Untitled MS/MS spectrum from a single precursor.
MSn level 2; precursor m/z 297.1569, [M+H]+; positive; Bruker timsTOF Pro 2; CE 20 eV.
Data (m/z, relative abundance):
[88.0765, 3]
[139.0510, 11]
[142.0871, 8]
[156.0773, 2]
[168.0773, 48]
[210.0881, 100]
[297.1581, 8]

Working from [M+H]+: M = 297.1569 - 1.0073 = 296.1496 Da.
We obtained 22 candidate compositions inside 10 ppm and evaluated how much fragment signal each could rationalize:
C11H25N2O5P -1.6 ppm, 94%
C13H20N4O4 +3.9 ppm, 100%
C11H17FN8O -4.4 ppm, 89%
Fragment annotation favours C13H20N4O4, with a +3.9 ppm error and RDBE of 6.
Peak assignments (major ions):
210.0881 C9H12N3O3+, loss of morpholine (C4H9NO)
168.0773 C7H10N3O2+, loss of C6H11NO2
142.0871 C7H12NO2+, loss of C6H9N3O2
139.0510 C6H7N2O2+, loss of C7H14N2O2
Taken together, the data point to CCOc1cc(C(=O)NCCC(=O)N2CCOCC2)n[nH]1 (C13H20N4O4).
